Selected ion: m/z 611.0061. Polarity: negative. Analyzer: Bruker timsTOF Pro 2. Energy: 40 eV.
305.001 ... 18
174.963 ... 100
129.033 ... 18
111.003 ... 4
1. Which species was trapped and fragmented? [2M-H]-
2. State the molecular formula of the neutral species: C10H11ClN2O5S
3. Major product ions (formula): 174.963 C6H4ClO2S-
4. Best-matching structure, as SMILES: O=C(O)CNC(=O)CNS(=O)(=O)c1ccccc1Cl
5. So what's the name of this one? 2-[2-(2-chlorobenzenesulfonamido)acetamido]acetic acid
